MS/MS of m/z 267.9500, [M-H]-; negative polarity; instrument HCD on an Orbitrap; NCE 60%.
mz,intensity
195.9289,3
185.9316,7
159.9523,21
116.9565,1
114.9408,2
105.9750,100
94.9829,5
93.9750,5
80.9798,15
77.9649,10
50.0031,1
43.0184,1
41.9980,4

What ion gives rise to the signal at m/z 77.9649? NO2S-. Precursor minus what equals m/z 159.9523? C3H5ClO2. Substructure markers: 41.9980 = cyanate. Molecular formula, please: C7H8ClNO4S2. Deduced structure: CCOC(=O)NS(=O)(=O)c1ccc(Cl)s1.
